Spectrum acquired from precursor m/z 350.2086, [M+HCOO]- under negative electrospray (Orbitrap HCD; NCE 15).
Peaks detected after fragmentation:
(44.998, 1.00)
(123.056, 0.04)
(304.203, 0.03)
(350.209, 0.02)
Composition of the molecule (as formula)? C17H27N3O2
Deduced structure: Cn1nccc1C1(O)CN(C(=O)CCCC2CCCCC2)C1
